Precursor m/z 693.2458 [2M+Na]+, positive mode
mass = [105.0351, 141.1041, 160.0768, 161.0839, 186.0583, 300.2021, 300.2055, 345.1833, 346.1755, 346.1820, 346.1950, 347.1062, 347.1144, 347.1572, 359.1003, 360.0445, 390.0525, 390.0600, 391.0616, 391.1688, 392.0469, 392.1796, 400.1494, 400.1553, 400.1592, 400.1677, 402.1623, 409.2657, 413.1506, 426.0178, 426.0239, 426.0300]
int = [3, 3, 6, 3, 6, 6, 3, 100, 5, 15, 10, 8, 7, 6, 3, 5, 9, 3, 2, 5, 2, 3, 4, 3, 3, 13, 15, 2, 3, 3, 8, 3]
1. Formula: C19H17N3O3
2. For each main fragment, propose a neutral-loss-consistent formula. 160.0768 C10H10NO+; 105.0351 C7H5O+
3. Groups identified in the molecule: amide, lactam, nitrile, benzene ring
4. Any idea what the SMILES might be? N#Cc1ccccc1OCC(=O)NCC1CC(=O)Nc2ccccc21
5. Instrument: Bruker timsTOF Pro 2
6. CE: 20/40/60 eV combined
7. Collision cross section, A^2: 268.4
